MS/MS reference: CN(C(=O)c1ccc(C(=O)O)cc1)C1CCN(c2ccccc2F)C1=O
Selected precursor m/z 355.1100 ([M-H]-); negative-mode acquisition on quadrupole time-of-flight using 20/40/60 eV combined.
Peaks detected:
strong (>30%): 134.0614 355.1106
medium (5-30%): 77.0405 110.0414 119.0498 146.0406 176.0512 311.1207
CCS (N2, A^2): 190.6
